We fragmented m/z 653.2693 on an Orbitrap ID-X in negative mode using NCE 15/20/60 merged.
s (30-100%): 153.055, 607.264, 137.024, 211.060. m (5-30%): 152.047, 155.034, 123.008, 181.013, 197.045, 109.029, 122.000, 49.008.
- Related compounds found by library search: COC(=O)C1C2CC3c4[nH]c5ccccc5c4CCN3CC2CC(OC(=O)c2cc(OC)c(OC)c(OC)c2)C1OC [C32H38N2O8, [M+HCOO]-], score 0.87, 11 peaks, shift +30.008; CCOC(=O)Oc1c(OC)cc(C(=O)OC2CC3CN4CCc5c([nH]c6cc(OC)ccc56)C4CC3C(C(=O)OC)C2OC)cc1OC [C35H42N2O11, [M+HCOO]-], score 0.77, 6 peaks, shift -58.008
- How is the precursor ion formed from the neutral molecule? [M+HCOO]-
- Predicted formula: C33H40N2O9
- In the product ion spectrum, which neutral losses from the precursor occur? CH2O2 (formic acid from the adduct) to 607.264
- Which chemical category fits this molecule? Yohimbine alkaloids
- Which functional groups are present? ester; methoxy; tertiary amine; benzene ring; indole; piperidine
- What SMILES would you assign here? COC(=O)C1C2CC3c4[nH]c5cc(OC)ccc5c4CCN3CC2CC(OC(=O)c2cc(OC)c(OC)c(OC)c2)C1OC
- Any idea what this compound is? reserpine
- Organisms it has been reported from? Rauvolfia serpentina, Rauvolfia verticillata, Alstonia constricta, Vinca minor, among others
